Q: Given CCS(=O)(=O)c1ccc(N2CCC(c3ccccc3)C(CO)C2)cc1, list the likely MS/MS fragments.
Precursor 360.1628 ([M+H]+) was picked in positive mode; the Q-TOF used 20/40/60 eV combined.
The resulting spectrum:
High (30-100%): 212.075 [C10H14NO2S+] / 360.163 [C20H26NO3S+]. Mid (5-30%): 119.074 [C8H9N+] / 144.082 [C10H10N+] / 145.091 / 184.044 [C8H10NO2S+] / 238.091 [C12H16NO2S+] / 342.154 [C20H24NO2S+]. Low (0-5%): 91.055 [C7H7+] / 105.058 [C7H7N+] / 106.065 [C7H8N+] / 117.070 [C9H9+] / 118.067 [C8H8N+] / 170.028 [C7H8NO2S+] / 196.043 [C9H10NO2S+] / 198.059 [C9H12NO2S+].
